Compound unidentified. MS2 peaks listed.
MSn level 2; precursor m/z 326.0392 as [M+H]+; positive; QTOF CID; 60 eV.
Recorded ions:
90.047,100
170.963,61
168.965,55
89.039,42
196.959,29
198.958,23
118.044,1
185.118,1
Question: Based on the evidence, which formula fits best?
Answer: C14H16BrNO3
Question: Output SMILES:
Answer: Cc1ccc(C(=O)N(C)C2CC(C(=O)O)C2)c(Br)c1
